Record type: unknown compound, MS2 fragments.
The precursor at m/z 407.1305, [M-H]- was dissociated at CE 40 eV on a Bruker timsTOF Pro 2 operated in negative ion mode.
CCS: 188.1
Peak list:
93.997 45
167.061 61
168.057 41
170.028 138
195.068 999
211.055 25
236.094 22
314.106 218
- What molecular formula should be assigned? C20H20N6O2S
- Functional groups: aniline nitrogen; sulfonamide; benzene ring
- Output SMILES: CNS(=O)(=O)c1ccc(C(C)Nc2ccc3nnc(-c4ccccc4)n3n2)cc1
